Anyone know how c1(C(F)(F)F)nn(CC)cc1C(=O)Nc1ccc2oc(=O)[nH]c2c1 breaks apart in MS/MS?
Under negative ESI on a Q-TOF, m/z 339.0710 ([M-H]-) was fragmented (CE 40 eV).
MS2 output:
138.0110 10
148.0278 92 C7H4N2O2-
149.0351 11 C7H5N2O2-
159.0210 5
163.0489 16 C6H6F3N2-
175.0151 100 C8H3N2O3-
197.0207 13
267.0265 8
270.0204 6 C12H3FN4O3-
271.0271 24 C12H4FN4O3-
296.0657 6
339.0718 87 C14H10F3N4O3-
CCS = 171.3
